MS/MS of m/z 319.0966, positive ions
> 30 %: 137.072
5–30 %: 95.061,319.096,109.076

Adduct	[M+H]+
Neutral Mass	318.0884
Candidate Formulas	C12H24ClFO2S2 (+0.9 ppm), C15H15ClN4O2 (+3.0 ppm), C12H21ClF2O3S (+7.9 ppm); 74 CHNOPSFCl formulas within 10 ppm
Formula	C15H15ClN4O2
Rdbe	10
Smiles	COc1c(Cl)cccc1-c1noc(CCc2ccn(C)n2)n1
Name	3-(3-chloro-2-methoxyphenyl)-5-[2-(1-methyl-1H-pyrazol-3-yl)ethyl]-1,2,4-oxadiazole
Instrument	Bruker timsTOF Pro 2
Collision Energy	20 eV
